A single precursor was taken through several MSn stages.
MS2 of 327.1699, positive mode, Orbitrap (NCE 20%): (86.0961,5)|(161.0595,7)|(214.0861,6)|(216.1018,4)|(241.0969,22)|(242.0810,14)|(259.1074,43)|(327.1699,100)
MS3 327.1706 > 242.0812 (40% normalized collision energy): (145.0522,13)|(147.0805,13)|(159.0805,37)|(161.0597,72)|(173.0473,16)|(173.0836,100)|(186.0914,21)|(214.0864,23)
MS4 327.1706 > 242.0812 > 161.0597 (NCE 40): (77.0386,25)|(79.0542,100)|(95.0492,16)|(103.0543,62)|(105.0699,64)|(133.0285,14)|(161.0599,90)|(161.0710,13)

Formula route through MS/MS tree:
C19H23N2O3+ -(C5H11N)-> C14H12NO3+
1. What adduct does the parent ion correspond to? [M+H]+
2. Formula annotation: C19H22N2O3
3. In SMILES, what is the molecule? CC1Cc2cc(-c3cc(CC(=O)NC4CCCC4)no3)ccc2O1
